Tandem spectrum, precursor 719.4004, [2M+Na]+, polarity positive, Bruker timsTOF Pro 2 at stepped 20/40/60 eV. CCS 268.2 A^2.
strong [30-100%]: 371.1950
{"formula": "C19H28N2O4"}
